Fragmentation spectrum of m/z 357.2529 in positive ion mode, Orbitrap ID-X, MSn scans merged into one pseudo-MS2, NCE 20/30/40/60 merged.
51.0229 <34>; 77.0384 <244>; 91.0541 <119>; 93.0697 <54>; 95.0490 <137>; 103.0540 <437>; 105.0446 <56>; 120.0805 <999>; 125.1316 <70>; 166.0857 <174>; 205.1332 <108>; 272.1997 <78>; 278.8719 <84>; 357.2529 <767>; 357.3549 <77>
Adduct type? [M+H-H2O]+
Possible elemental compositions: C17H35ClN6O (+0.3 ppm), C12H32F2N8O3 (-0.9 ppm), C20H36F2N2S (-1.4 ppm), C22H34N2O3 (-2.0 ppm), C15H34N8OS (-3.8 ppm); 10 CHNOPSFCl formulas within 5 ppm
State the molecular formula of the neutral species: C22H34N2O3
Major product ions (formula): 120.0805 C8H10N+; 103.0540 C8H7+; 77.0384 C6H5+
Fingerprint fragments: 120.0805 = phenylalanine immonium, 91.0541 = benzyl/tropylium, 77.0384 = phenyl
Functional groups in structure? amide, alcohol, benzene ring
Which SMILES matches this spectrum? CC(CO)NC(=O)C(Cc1ccccc1)NC(=O)C1CCC(C(C)C)CC1
